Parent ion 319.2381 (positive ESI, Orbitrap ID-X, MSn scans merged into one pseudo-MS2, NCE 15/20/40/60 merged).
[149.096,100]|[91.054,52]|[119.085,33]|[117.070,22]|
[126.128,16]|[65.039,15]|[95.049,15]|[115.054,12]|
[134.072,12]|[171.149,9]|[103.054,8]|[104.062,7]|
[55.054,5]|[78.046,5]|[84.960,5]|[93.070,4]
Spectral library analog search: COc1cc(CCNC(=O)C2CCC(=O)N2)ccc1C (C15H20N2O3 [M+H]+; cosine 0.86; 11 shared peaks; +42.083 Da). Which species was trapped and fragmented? [M+H]+. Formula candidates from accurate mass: C19H30N2O2 (+0.3 ppm), C14H31ClN6 (+3.0 ppm), C16H31FN2O3 (-3.3 ppm), C17H35O3P (-4.9 ppm); 5 CHNOPSFCl formulas within 5 ppm. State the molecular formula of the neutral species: C19H30N2O2. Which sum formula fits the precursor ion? C19H31N2O2+. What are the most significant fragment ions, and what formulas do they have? 149.096 C10H13O+; 119.085 C9H11+; 91.054 C7H7+. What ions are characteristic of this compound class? 91.054 = benzyl/tropylium. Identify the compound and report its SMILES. COc1ccc(C)cc1C(C)NC(=O)C(N)CC1CCCCC1.
